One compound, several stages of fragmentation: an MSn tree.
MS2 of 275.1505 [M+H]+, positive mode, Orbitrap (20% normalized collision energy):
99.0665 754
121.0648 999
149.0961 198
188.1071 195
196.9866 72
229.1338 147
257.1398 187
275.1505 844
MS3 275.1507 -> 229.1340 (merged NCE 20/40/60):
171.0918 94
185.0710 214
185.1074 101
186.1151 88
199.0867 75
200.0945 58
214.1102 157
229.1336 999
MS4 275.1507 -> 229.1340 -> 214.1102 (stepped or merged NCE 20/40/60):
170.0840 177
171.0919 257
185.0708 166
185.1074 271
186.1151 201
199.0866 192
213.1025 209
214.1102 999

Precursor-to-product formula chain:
C14H19N4O2+ -(H2N2O)-> C14H17N2O+ -(CH3)-> C13H14N2O+
1. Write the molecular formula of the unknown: C14H18N4O2
2. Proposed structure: COc1ccc(CC(C)C(=O)Nc2cn(C)nn2)cc1
